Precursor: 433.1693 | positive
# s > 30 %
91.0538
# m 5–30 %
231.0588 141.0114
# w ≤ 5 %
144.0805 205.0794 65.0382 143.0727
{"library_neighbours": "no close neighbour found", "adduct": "[M+H]+", "neutral_mass": "432.1620", "formula": "C24H24N4O2S", "precursor_ion": "C24H25N4O2S+", "smiles": "CC(=O)N(Cc1ccccc1)c1nc(C)c(C(=O)NCCc2c[nH]c3ccccc23)s1", "instrument": "Orbitrap ID-X", "collision_energy": "NCE 60"}
